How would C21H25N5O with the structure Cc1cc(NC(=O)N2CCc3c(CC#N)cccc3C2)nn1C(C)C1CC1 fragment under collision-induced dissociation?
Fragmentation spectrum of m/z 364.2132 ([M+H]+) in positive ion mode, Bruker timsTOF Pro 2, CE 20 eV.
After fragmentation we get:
124.051 3
173.108 24
192.114 28
296.151 100
364.214 84
